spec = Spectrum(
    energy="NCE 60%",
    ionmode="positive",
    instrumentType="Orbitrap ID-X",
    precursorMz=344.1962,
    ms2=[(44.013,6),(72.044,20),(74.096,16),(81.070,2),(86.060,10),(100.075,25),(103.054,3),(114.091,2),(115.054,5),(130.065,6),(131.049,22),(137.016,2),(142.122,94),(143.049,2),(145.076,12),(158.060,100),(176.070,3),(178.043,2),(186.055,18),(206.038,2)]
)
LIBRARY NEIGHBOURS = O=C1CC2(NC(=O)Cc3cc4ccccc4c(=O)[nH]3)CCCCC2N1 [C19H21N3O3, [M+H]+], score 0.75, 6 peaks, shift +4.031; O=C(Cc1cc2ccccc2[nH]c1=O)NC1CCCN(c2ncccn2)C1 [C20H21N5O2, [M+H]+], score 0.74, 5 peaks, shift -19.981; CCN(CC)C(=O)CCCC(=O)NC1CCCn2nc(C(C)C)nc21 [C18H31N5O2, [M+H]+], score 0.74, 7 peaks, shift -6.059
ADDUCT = [M+H]+
FORMULA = C19H25N3O3
GROUPS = amide, benzene ring, pyridine
SMILES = CCN(CC)C(=O)CCCNC(=O)Cc1cc2ccccc2c(=O)[nH]1
